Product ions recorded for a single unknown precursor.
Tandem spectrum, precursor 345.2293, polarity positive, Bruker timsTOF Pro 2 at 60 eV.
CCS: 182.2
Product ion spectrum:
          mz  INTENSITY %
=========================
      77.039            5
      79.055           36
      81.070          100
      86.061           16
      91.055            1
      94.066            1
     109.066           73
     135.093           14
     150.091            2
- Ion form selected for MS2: [M+H]+
- Formula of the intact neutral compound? C19H28N4O2
- Which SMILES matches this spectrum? Cn1nc(CNC(=O)C2CCCCC2N2CCCC2=O)cc1C1CC1
